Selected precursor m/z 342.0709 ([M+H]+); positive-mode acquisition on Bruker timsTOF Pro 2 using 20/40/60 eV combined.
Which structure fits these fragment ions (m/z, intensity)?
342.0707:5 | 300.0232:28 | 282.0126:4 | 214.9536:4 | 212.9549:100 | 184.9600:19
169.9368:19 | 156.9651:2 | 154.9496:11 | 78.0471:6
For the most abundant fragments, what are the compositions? 300.0232 C12H15BrNO3+, 212.9549 C8H6BrO2+, 184.9600 C7H6BrO+, 169.9368 C6H3BrO+, 154.9496 C6H4Br+. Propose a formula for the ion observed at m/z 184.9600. C7H6BrO+. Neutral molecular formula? C15H20BrNO3. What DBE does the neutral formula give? 6. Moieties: amide; methoxy; benzene ring; aryl bromide. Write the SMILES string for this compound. C1(OC(C)C)CC(NC(=O)c2cc(OC)ccc2Br)C1.
